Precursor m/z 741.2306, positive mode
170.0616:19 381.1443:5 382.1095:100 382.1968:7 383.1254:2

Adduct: [2M+Na]+
Formula: C19H21NO4S
Smiles: CC1(C)CN(C(=O)c2cc(Oc3ccccc3)ccc2O)CCS1=O
Name: 4-(2-hydroxy-5-phenoxybenzoyl)-2,2-dimethyl-1lambda4-thiomorpholin-1-one
Instrument: Bruker timsTOF Pro 2
Collision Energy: 40 eV
